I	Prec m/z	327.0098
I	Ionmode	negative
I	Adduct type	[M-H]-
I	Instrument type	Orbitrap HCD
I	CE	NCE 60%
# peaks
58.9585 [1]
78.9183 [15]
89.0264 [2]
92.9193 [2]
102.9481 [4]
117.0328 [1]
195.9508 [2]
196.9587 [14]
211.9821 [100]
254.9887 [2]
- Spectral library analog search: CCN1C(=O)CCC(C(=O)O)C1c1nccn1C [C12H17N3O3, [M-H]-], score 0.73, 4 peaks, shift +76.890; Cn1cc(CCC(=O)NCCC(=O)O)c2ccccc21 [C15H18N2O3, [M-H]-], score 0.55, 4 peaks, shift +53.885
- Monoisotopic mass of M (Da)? 328.0171
- What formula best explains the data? C11H13BrN4O3
- Identify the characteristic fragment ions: 78.9183 = bromide
- SMILES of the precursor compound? CC(C)c1nn2cnn(CCC(=O)O)c(=O)c2c1Br
- Which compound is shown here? 3-[3-bromo-4-oxo-2-(propan-2-yl)pyrazolo[1,5-d][1,2,4]triazin-5(4H)-yl]propanoic acid
